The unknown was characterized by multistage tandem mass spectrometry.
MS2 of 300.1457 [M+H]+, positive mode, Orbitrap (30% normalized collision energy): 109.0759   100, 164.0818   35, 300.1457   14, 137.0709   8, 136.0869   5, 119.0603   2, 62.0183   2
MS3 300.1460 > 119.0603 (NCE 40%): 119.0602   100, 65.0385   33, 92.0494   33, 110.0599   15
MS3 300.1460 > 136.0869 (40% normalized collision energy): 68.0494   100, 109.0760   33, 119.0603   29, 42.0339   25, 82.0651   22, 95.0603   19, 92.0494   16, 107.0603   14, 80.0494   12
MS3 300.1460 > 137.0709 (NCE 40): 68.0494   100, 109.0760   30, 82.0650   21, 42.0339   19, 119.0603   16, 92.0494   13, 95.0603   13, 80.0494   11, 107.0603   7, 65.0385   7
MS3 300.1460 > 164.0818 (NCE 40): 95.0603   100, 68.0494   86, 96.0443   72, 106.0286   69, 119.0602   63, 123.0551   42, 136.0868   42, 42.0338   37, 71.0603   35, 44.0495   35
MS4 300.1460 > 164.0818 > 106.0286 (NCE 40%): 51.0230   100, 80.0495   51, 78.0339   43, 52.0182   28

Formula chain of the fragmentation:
C15H18N5O2+ -(C8H11N3O2)-> C7H7N2+
C15H18N5O2+ -(C8H8N2O2)-> C7H10N3+
C15H18N5O2+ -(C8H9N3O)-> C7H9N2O+
C15H18N5O2+ -(C7H8N2O)-> C8H10N3O+ -(C2H6N2)-> C6H4NO+
Which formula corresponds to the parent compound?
C15H17N5O2
Annotation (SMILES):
Cc1nn(C)cc1CC(=O)Nc1cn(C)nc1-c1ccco1
